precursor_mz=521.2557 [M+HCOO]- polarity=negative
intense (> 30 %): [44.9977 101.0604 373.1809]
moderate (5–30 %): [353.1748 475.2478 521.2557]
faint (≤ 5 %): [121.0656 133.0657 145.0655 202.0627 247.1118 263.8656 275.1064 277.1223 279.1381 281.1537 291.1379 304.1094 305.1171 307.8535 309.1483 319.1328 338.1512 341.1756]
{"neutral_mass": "476.2574", "candidate_formulas": "C27H37FO6 (+0.2 ppm), C23H34ClFN8 (-0.8 ppm), C18H40N2O12 (-1.3 ppm), C16H30F6N10 (+3.3 ppm); 80 CHNOPSFCl formulas within 5 ppm", "formula": "C27H37FO6", "fragments": "475.2478 C27H36FO6-, 353.1748 C22H25O4-, 121.0656 C8H9O-, 101.0604 C5H9O2-, 44.9977 CHO2-", "class": "Lipids and lipid-like molecules > Steroids and steroid derivatives > Hydroxysteroids", "name": "Betamethasone valerate", "smiles": "CCCCC(=O)OC1(C(=O)CO)C(C)CC2C3CCC4=CC(=O)C=CC4(C)C3(F)C(O)CC21C", "instrument": "Orbitrap ID-X, MSn scans merged into one pseudo-MS2", "collision_energy": "NCE 20/30/40/60 merged"}
